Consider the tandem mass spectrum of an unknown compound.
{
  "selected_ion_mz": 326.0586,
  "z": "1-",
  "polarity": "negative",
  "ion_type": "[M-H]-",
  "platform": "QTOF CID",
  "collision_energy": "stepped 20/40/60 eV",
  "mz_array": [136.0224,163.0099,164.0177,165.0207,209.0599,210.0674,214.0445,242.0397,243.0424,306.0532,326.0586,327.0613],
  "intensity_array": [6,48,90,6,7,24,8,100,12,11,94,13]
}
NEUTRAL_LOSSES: FH (hydrogen fluoride) to 306.0532
Neutral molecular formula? C14H12F3N3OS
Q: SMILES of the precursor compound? Cc1cc(Sc2ncccn2)ccc1NC(=O)CC(F)(F)F
